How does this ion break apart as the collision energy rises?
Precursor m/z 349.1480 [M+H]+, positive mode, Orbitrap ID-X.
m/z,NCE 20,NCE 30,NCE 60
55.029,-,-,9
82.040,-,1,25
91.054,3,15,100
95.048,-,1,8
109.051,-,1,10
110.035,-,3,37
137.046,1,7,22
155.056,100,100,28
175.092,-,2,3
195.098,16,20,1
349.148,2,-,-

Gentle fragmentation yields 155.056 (C5H7N4O2+) as the main ion, while stronger fragmentation makes 91.054 (C7H7+) the main ion.
Identify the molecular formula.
C17H18F2N4O2
What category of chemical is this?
Pyrimidines and pyrimidine derivatives
2D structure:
O=C(NO)c1cnc(NC2(c3ccccc3)CCC(F)(F)CC2)nc1
